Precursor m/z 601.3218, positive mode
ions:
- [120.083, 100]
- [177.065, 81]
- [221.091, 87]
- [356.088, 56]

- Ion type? [2M+H]+
- Elemental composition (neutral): C16H20N4O2
- PRECURSOR_FORMULA: C32H41N8O4+
- Structure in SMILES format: Cc1ccccc1-c1nc(CNC(=O)NC2CC(C)C2)no1
- Instrument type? Bruker timsTOF Pro 2
- Energy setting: 60 eV
- CCS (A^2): 244.8
